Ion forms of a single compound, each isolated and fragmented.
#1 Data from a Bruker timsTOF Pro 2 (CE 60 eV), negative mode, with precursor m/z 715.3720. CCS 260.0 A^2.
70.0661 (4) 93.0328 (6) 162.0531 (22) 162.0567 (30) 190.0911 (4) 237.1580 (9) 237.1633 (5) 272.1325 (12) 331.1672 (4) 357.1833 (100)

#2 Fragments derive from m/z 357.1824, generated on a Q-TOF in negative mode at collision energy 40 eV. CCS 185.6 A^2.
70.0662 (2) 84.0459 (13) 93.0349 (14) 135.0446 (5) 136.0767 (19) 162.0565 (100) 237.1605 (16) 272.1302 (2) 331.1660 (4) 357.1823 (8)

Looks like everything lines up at 358.1896 from 715.3720 as [2M-H]-; 358.1897 from 357.1824 as [M-H]- neutral.
{"formula": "C20H26N2O4", "fragments": "from the [M-H]- precursor, 237.1605 C13H21N2O2-; 162.0565 C9H8NO2-; 136.0767 C8H10NO-; 93.0349 C6H5O-; 84.0459 C4H6NO-", "smiles": "O=C(c1ccccc1O)N1CCN(C(=O)C2CC2)C2(CCOCC2)CC1"}
